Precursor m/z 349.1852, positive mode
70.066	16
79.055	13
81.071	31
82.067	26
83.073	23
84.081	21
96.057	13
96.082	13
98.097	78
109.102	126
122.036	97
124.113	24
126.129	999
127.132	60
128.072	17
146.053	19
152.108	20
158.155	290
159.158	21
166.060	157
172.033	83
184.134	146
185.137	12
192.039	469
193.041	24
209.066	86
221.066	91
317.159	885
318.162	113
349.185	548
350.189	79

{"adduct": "[M+H]+", "formula": "C15H23F3N4O2", "precursor_ion": "C15H24F3N4O2+", "name": "2-(methoxymethyl)-2-propyl-N-[1-(2,2,2-trifluoroethyl)-1H-pyrazol-3-yl]pyrrolidine-1-carboxamide", "smiles": "CCCC1(COC)CCCN1C(=O)Nc1ccn(CC(F)(F)F)n1", "instrument": "Bruker timsTOF Pro 2", "collision_energy": "stepped 20/40/60 eV", "ccs": "176.2"}
